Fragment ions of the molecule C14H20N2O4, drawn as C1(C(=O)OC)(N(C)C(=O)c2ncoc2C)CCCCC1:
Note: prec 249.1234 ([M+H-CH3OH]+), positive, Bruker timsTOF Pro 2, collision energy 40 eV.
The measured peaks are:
110.0240 = 1000, 112.1131 = 83, 68.0135 = 71, 221.1293 = 30, 110.0961 = 24, 123.0553 = 23
Collision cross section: 150.8
